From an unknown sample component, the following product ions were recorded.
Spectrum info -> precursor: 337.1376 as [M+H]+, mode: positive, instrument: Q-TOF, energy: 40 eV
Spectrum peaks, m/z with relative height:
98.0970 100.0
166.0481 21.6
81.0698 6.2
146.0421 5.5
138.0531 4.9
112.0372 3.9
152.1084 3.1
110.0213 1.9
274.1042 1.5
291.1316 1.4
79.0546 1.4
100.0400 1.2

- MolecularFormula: C14H19F3N2O4
- Structure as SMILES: C1CCCC(NC(=O)C2CC(=O)N(CC(F)(F)F)C2)(C(=O)O)C1
- Assigned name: 1-[5-oxo-1-(2,2,2-trifluoroethyl)pyrrolidine-3-amido]cyclohexane-1-carboxylic acid
